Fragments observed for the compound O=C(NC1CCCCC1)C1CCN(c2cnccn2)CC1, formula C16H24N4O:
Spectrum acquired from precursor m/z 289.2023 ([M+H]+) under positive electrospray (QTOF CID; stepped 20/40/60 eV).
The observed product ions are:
[79.0294, 0.07] C4H3N2+
[81.0452, 0.07] C4H5N2+
[82.0654, 0.06] C5H8N+
[107.0611, 0.03] C6H7N2+
[108.0564, 0.61] C5H6N3+
[134.0723, 0.16] C7H8N3+
[160.0877, 0.04] C9H10N3+
[162.1034, 0.38] C9H12N3+
[172.0875, 0.06] C10H10N3+
[189.1141, 0.03] C10H13N4+
[190.0981, 0.76] C10H12N3O+
[289.2029, 1.00] C16H25N4O+
